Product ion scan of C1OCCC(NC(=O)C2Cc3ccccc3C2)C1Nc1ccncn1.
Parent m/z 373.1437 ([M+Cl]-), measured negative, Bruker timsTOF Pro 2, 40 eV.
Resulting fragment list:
- STRONG, 30-100%: 193.1095 [C9H13N4O-],337.1672 [C19H21N4O2-]
- MEDIUM, 5-30%: 94.0417 [C4H4N3-],200.1065 [C13H14NO-],219.1624 [C12H19N4-]
- WEAK, 0-5%: 120.0556 [C6H6N3-],242.1196 [C15H16NO2-]
